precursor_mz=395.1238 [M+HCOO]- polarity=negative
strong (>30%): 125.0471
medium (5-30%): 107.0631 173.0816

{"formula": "C15H19ClN6O2", "smiles": "Cn1cc(Cl)cc1C(=O)N1CCC(n2cnc(C(N)=O)c2N)CC1", "instrument": "Bruker timsTOF Pro 2", "collision_energy": "60 eV", "ccs": "195.6"}
